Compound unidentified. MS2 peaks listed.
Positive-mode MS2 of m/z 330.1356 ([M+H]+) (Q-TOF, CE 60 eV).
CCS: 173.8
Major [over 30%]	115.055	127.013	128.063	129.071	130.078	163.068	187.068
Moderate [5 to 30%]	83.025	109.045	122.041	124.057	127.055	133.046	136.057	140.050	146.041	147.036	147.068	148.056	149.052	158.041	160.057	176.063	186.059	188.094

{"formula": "C16H16FN5O2", "smiles": "CC(=O)NC1(c2nc(C)no2)CCN(c2ccc(F)cc2C#N)C1", "name": "N-[1-(2-cyano-4-fluorophenyl)-3-(3-methyl-1,2,4-oxadiazol-5-yl)pyrrolidin-3-yl]acetamide"}
